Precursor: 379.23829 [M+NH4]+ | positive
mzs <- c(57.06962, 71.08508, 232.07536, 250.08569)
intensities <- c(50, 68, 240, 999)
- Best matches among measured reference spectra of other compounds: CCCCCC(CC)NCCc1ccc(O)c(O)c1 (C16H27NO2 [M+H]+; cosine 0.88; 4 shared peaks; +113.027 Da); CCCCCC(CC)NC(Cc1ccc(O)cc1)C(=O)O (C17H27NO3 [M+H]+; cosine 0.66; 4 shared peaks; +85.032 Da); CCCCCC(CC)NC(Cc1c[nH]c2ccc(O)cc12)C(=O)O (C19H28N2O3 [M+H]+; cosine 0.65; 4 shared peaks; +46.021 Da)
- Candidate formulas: C24H27NO2 (+0.8 ppm), C19H30F3NS (-1.8 ppm), C16H31F4NOS (-4.9 ppm); 17 CHNOPSFCl formulas within 5 ppm
- So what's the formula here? C24H27NO2
- Label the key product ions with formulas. 250.08569 C16H12NO2+, 232.07536 C16H10NO+, 71.08508 C5H11+, 57.06962 C4H9+
- Likely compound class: Benzene and substituted derivatives / Diphenylmethanes
- What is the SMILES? CCCCC(CC)COC(=O)C(C#N)=C(c1ccccc1)c1ccccc1
- Name: Octocrylene
- Which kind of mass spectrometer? Orbitrap ID-X
- CE: NCE 20%
